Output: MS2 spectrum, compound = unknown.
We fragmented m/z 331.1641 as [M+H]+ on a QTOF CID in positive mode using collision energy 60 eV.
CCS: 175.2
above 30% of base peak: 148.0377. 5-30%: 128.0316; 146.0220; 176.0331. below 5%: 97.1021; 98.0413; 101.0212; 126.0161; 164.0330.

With [M+H]+ as the ion type, we get M = 331.1641 - 1.0073 = 330.1568.
Taking C16H21F3N2O2 from the 45 candidates at 10 ppm (+4.0 ppm error, RDBE 6).
My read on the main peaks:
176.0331 C7H5F3NO+, loss of C9H17NO
148.0377 C6H5F3N+, loss of C10H17NO2
146.0220 C6H3F3N+, loss of C10H19NO2
This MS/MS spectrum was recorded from C(C(=O)N(C)C1CCC(C)CC1)n1cc(C(F)(F)F)ccc1=O, which has the formula C16H21F3N2O2.
